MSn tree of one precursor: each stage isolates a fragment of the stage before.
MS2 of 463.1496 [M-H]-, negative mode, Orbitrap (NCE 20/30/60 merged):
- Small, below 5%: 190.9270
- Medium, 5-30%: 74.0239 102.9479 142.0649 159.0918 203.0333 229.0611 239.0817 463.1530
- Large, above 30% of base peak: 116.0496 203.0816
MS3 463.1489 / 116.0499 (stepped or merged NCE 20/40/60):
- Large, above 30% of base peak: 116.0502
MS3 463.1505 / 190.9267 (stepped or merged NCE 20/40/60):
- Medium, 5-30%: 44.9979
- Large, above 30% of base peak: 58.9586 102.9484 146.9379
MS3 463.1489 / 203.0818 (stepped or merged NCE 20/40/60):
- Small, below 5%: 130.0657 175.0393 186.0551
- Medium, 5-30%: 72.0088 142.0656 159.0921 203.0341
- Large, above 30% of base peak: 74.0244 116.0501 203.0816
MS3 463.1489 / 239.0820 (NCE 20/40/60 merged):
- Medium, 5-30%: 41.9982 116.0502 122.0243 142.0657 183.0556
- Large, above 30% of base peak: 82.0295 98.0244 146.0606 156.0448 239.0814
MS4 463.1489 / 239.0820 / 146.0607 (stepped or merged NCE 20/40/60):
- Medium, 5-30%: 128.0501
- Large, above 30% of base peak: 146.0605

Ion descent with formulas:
C25H23N2O7-, minus C17H17NO7 gives C8H6N-
C25H23N2O7-, minus C14H12O5 gives C11H11N2O2-
Molecular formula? C25H24N2O7
Proposed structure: COc1cc2oc(=O)c(CC(=O)NC(Cc3c[nH]c4ccccc34)C(=O)O)c(C)c2cc1OC
